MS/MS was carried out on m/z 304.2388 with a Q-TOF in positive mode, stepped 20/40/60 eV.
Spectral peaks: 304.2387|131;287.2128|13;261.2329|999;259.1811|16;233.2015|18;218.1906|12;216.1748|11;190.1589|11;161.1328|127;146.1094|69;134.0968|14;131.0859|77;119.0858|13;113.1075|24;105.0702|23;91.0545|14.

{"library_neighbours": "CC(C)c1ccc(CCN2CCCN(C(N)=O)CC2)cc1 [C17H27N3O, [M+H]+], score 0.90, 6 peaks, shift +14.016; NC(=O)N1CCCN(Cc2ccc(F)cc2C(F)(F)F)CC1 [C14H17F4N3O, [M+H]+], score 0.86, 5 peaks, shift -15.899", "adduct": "[M+H]+", "neutral_mass": "303.2311", "candidate_formulas": "C18H29N3O (+1.5 ppm), C15H30FN3O2 (-2.2 ppm), C15H33N3OS (-9.6 ppm); 6 CHNOPSFCl formulas within 10 ppm", "formula": "C18H29N3O", "fragments": "261.2329 C17H29N2+, 161.1328 C12H17+, 146.1094 C11H14+, 131.0859 C10H11+", "neutral_losses": "CHNO (isocyanic acid) to 261.2329", "smiles": "CC(C)(C)c1ccc(CCN2CCCN(C(N)=O)CC2)cc1"}
